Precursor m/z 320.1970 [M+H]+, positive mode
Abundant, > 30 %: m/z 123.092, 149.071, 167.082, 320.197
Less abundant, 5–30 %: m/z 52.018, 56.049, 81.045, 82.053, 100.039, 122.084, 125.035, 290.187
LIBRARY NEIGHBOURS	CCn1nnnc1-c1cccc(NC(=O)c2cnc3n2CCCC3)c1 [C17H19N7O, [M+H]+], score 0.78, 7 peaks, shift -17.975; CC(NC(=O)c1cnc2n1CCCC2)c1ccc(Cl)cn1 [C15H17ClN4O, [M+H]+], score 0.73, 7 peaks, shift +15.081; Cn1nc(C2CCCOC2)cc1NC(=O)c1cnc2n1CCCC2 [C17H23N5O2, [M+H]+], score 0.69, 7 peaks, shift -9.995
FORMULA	C17H25N3O3
SMILES	O=C(c1cnc2n1CCCC2)N1CCOC2(CCOCC2)CC1
INSTRUMENT	Orbitrap ID-X, MSn scans merged into one pseudo-MS2
COLLISION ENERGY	merged NCE 20/40/60/75
